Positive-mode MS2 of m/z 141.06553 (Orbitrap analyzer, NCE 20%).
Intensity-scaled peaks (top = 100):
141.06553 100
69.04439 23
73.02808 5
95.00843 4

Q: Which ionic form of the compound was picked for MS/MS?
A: [M+H]+
Q: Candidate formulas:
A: C6H8N2O2 (-2.3 ppm)
Q: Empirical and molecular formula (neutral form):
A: C6H8N2O2
Q: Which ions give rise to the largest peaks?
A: 73.02808 C3H5O2+, 69.04439 C3H5N2+
Q: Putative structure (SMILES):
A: O=C(O)CCn1ccnc1
